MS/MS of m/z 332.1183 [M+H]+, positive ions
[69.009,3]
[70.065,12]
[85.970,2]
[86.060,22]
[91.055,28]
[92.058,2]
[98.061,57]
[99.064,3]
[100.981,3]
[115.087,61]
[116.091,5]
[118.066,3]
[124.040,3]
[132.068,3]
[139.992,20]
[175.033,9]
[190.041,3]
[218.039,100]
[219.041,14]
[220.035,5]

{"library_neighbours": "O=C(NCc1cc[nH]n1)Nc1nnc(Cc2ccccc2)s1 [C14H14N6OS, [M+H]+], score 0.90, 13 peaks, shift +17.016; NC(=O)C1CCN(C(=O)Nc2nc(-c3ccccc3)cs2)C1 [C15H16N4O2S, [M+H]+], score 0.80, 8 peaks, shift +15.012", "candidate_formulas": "C15H17N5O2S (+2.2 ppm), C13H19FN3O4P (+3.9 ppm), C12H15F2N5O4 (+5.5 ppm), C14H22Cl2F3N (+8.7 ppm); 60 CHNOPSFCl formulas within 10 ppm", "formula": "C15H17N5O2S", "groups": "amide; urea; benzene ring; pyrrolidine", "smiles": "NC(=O)C1CCN(C(=O)Nc2nnc(Cc3ccccc3)s2)C1", "instrument": "Bruker timsTOF Pro 2", "collision_energy": "40 eV", "ccs": "179.4"}
